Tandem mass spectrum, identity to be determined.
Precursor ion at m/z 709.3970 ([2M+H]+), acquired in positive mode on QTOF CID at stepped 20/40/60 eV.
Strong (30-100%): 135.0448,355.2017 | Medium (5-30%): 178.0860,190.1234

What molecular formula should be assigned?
C21H26N2O3
Identify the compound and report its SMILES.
c1ccc(CO)cc1C(=O)N(C)CC1OCCN(C)C1c1ccccc1
Compound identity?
3-(hydroxymethyl)-N-methyl-N-{[(2S,3S)-4-methyl-3-phenylmorpholin-2-yl]methyl}benzamide
